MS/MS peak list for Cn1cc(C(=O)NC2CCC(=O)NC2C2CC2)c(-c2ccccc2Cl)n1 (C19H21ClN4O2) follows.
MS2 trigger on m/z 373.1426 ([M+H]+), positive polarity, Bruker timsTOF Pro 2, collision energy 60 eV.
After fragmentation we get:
+ below 5%: 183.057, 127.055, 162.011, 111.000, 156.046, 192.023
++ 5-30%: 184.063, 123.000, 128.063, 155.061, 156.069, 163.990
+++ above 30% of base peak: 219.033, 150.011, 178.006
CCS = 187.6
